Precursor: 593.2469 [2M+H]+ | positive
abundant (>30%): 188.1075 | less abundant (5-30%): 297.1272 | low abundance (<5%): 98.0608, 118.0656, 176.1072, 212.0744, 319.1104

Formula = C14H20N2O3S
Precursor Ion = C28H41N4O6S2+
Fragments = 188.1075 C12H14NO+
Smiles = CCS(=O)(=O)NCc1ccc(CN2CCCC2=O)cc1
Name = N-({4-[(2-oxopyrrolidin-1-yl)methyl]phenyl}methyl)ethane-1-sulfonamide
Instrument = Bruker timsTOF Pro 2
Collision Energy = 40 eV
Ccs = 225.5
